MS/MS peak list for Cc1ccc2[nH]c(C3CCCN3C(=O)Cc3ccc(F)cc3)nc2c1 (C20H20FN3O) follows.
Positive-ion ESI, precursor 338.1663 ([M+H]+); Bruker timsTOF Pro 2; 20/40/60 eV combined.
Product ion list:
DOMINANT, > 30 %: 185.108 / 338.168 / 170.084
INTERMEDIATE, 5–30 %: 133.076 / 202.134 / 183.092 / 109.045
MINOR, ≤ 5 %: 169.076
